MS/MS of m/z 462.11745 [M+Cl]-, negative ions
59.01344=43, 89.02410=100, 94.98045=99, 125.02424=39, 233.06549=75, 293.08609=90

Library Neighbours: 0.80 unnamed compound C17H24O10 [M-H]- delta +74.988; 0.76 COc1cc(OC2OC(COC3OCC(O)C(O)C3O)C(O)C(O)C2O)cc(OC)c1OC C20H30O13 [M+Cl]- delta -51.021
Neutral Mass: 427.1478
Formula: C19H25NO10
Class: Organic oxygen compounds > Organooxygen compounds > Carbohydrates and carbohydrate conjugates
Smiles: OCC1(O)COC(OCC2OC(Oc3c[nH]c4ccccc34)C(O)C(O)C2O)C1O
Instrument: Orbitrap ID-X
Collision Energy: NCE 30%
